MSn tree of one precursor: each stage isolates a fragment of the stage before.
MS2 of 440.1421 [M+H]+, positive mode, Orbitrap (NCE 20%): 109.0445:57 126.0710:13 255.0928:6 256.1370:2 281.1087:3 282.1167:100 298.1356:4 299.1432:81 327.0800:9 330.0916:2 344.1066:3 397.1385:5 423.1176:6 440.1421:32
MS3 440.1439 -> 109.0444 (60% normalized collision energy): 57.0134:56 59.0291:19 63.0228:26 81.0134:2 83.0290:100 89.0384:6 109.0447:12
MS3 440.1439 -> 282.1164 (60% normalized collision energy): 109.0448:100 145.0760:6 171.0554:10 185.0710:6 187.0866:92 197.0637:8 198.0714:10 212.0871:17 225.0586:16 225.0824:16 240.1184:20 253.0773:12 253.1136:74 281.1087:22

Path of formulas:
C23H23FN3O3S+ -(C16H17N3O3S)-> C7H6F+
Formula: C23H22FN3O3S
Which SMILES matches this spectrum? O=C(NCc1ccc(F)cc1)Nc1ccc2c(c1)N(S(=O)(=O)c1ccccc1)CCC2
